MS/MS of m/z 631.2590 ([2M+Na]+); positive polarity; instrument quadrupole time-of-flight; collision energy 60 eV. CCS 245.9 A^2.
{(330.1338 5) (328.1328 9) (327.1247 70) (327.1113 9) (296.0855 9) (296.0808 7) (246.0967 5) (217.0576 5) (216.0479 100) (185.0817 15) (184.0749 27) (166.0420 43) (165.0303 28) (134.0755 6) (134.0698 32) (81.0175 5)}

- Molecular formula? C15H20N4OS
- State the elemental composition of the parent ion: C30H40N8NaO2S2+
- Peak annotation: 327.1247 C15H20N4NaOS+, 166.0420 C5H9N3NaS+, 134.0698 C5H9N3Na+
- Determine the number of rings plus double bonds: 8
- Structure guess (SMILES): CCn1c(C)nnc1SC(Cc1ccccc1)C(=O)NC
